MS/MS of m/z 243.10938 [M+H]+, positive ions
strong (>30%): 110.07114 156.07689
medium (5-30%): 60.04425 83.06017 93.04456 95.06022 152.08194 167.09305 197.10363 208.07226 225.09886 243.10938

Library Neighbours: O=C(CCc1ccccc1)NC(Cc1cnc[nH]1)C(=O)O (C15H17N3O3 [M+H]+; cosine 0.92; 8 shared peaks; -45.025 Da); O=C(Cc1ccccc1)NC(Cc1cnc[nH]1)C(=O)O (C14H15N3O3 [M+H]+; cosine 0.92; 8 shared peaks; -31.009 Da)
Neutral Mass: 242.1015
Candidate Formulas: C9H20ClFN2S (+0.5 ppm), C6H15FN4O5 (-2.2 ppm), C9H14N4O4 (+2.5 ppm), C10H10N8 (-3.1 ppm), C7H16F2N4OS (+3.4 ppm); 7 CHNOPSFCl formulas within 5 ppm
Formula: C9H14N4O4
Groups: carboxylic acid, amide, alcohol, primary amine, imidazole
Smiles: c1nc[nH]c1CC(NC(=O)C(N)CO)C(=O)O
Name: Ser-His
Instrument: Orbitrap ID-X
Collision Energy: merged NCE 20/30/60
